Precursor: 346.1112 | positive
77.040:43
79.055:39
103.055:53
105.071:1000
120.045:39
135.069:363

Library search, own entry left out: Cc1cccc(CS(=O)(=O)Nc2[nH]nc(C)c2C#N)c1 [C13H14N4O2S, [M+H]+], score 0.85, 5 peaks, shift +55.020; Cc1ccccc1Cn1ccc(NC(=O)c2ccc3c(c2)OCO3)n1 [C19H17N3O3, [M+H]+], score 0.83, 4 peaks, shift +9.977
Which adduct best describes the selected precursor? [M+H]+
Monoisotopic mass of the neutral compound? 345.1035
Possible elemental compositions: C18H19NO4S (+1.3 ppm), C15H18ClF2N3O2 (-4.7 ppm), C9H18F2N5O5P (+7.4 ppm); 75 CHNOPSFCl formulas within 10 ppm
Molecular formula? C18H19NO4S
Fragment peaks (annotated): 135.069 C8H9NO+, 105.071 C8H9+, 103.055 C8H7+, 79.055 C6H7+, 77.040 C6H5+
Indicative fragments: 77.040 = phenyl
RDBE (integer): 10
Notes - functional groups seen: amide; sulfone; benzene ring
Predicted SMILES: CC(C(=O)N1CCOc2ccc(S(C)(=O)=O)cc21)c1ccccc1
MS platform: Bruker timsTOF Pro 2
Energy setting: 40 eV
Collision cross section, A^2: 183.7
